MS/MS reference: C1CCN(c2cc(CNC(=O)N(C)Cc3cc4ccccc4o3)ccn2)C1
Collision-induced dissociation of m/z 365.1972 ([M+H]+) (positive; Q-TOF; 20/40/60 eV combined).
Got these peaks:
strong (>30%): 204.1135 [C11H14N3O+] 365.1977 [C21H25N4O2+]
medium (5-30%): 162.0666 [C8H8N3O+] 202.0978 [C11H12N3O+]
weak (<5%): 131.0498 [C9H7O+] 133.0399 [C7H5N2O+] 176.1186 [C10H14N3+]
